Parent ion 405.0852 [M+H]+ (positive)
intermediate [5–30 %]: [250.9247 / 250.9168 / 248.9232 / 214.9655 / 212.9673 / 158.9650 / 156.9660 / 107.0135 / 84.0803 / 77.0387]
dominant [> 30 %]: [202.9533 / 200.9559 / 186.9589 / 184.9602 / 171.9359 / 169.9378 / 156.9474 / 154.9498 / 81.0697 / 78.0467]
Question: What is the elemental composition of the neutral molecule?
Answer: C16H25BrN2O3S
Question: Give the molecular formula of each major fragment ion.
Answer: 184.9602 C7H6BrO+, 169.9378 C6H3BrO+, 154.9498 C6H4Br+, 81.0697 C6H9+, 78.0467 C6H6+
Question: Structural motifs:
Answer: methoxy; secondary amine; sulfonamide; benzene ring; piperidine; aryl bromide
Question: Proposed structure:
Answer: C1(C)(C)CC(NS(=O)(=O)c2ccc(Br)c(OC)c2)CC(C)(C)N1
Question: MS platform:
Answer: Bruker timsTOF Pro 2
Question: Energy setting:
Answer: 60 eV
Question: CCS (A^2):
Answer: 187.6
